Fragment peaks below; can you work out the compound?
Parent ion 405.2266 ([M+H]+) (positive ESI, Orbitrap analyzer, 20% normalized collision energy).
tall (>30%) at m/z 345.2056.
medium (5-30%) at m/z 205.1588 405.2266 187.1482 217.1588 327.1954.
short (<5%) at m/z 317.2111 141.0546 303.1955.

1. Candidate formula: C23H32O6
2. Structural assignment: CC(=O)OC1CC(=O)C2(C)C3CC4=C(OC(C)CC4=O)OC3(C)CCC2C1(C)C
